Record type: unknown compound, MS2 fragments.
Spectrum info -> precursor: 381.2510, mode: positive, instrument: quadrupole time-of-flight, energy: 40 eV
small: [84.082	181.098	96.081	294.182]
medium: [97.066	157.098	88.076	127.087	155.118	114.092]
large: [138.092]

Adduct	[M+H]+
Formula	C19H32N4O4
Groups	lactam; tertiary amine; urea; piperidine; morpholine
Smiles	O=C(NCC1(N2CCOCC2)CCOCC1)NC1CC(=O)N2CCCCC12
